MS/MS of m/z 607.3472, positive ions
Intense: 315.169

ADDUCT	[2M+Na]+
NEUTRAL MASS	292.1787
FORMULA	C16H24N2O3
FRAGMENTS	315.169 C16H24N2NaO3+
INSTRUMENT	Bruker timsTOF Pro 2
COLLISION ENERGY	20 eV
CCS	244.4
